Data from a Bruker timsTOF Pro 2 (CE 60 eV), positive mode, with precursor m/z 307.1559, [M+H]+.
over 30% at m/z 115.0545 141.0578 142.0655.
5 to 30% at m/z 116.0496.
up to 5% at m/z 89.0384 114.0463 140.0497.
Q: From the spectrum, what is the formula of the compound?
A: C18H18N4O
Q: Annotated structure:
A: O=C(Nc1ccn(Cc2cccc3cccnc23)n1)C1CCC1
